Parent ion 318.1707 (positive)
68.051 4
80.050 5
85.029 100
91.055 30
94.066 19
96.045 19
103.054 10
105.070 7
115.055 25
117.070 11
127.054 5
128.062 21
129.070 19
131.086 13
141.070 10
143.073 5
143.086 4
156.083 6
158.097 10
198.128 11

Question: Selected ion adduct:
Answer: [M+H]+
Question: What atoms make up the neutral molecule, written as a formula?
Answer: C18H23NO4
Question: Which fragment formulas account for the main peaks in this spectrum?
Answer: 115.055 C9H7+, 91.055 C7H7+, 85.029 C4H5O2+
Question: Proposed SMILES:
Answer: OC(=O)C1(c2ccccc2)CCN(C(=O)C2CC2OCC)CC1
Question: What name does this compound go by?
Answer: 1-(2-ethoxycyclopropanecarbonyl)-4-phenylpiperidine-4-carboxylic acid
Question: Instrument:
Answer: Bruker timsTOF Pro 2
Question: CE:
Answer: 60 eV
Question: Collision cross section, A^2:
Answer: 177.3
